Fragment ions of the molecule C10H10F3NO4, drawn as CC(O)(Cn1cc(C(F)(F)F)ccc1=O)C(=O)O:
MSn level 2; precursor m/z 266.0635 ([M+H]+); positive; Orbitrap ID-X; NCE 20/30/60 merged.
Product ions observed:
mz <- c(220.058, 164.032, 266.063, 46.065, 248.053, 57.033)
intensity <- c(1.00, 0.53, 0.22, 0.05, 0.05, 0.04)
